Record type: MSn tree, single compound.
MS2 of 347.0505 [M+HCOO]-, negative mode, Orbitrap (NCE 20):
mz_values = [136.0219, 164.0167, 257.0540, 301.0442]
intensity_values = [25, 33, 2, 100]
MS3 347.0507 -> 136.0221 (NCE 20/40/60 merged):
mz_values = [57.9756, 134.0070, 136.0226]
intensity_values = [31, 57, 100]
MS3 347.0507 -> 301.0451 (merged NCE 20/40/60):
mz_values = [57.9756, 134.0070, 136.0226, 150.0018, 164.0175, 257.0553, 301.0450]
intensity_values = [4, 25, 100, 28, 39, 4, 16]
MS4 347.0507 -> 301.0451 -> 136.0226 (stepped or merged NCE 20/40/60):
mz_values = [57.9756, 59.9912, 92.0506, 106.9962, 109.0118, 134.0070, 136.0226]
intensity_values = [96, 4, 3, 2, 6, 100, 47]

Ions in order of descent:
C16H12FN2O4S- -(C9H6FNO4)-> C7H6NS-
C16H12FN2O4S- -(CH2O2)-> C15H10FN2O2S- -(C8H4FNO2)-> C7H6NS-
Q: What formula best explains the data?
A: C15H11FN2O2S
Q: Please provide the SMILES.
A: O=C(Cn1c(=O)sc2ccccc21)Nc1cccc(F)c1
